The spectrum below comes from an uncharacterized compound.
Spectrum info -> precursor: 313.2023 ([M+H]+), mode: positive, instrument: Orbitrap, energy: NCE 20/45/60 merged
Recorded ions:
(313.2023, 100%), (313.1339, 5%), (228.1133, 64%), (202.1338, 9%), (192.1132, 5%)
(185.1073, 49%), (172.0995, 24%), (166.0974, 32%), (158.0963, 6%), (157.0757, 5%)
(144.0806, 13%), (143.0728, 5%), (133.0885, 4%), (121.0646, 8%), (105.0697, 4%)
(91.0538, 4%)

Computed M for [M+H]+: 313.2023 - 1.0073 = 312.1950
There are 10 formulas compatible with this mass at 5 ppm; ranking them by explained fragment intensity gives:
C18H24N4O 0.0 ppm, 100%
C8H22F2N10O +1.3 ppm, 67%
C11H21FN10 +5.0 ppm, 51%
The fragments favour C18H24N4O (0.0 ppm; RDBE 9).
Explaining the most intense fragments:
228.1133 C13H14N3O+, loss of C5H11N
202.1338 C12H16N3+, loss of C6H9NO
185.1073 C12H13N2+, loss of C6H12N2O
172.0995 C11H12N2+, loss of C7H13N2O
157.0757 C10H9N2+, loss of C8H16N2O
Hence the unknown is Cn1nccc1-c1ccc(CCNC(=O)NC2CCCC2)cc1, corresponding to C18H24N4O.
